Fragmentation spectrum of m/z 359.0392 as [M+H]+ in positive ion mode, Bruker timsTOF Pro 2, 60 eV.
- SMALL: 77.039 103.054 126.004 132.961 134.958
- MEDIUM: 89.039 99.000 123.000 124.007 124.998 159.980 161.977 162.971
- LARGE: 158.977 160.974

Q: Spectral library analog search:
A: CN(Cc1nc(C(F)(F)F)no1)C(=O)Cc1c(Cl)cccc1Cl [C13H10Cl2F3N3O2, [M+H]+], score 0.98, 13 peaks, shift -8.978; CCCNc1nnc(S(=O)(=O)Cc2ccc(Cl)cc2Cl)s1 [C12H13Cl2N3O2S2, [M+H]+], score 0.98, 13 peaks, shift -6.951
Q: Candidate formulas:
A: C15H16Cl2N2O2S (+2.7 ppm), C13H7ClN8O3 (-2.9 ppm), C20H16Cl2S (-8.5 ppm), C15H13ClF2N2O2S (-9.8 ppm); 170 CHNOPSFCl formulas within 10 ppm
Q: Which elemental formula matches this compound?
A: C15H16Cl2N2O2S
Q: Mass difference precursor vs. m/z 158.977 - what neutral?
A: C8H12N2O2S
Q: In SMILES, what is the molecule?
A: NS(=O)(=O)c1ccc(CCNCc2c(Cl)cccc2Cl)cc1
Q: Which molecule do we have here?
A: 4-(2-{[(2,6-dichlorophenyl)methyl]amino}ethyl)benzene-1-sulfonamide
